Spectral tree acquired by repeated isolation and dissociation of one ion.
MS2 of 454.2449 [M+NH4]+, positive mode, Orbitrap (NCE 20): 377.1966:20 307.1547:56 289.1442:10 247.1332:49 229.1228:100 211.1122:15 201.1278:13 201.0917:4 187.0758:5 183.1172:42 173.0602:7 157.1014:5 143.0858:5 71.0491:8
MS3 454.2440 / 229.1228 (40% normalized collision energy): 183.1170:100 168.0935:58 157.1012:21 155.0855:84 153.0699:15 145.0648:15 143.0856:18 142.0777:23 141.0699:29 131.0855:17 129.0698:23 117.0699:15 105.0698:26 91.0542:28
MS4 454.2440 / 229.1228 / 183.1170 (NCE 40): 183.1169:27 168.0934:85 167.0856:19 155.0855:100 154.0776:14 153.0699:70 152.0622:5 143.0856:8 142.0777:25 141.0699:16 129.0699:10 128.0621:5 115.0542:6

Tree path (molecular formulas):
C23H36NO8+, minus C8H19NO6 gives C15H17O2+, minus CH2O2 gives C14H15+
{"formula": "C23H32O8", "np_class": "Terpenoids; Sesquiterpenoids; Germacrane sesquiterpenoids", "smiles": "C=C1C(=O)OC2CC(COC(=O)C(C)C)=C(C(C)CCCOC(C)=O)C(OC(C)=O)C12", "reported_from": "Eriophyllum lanatum"}
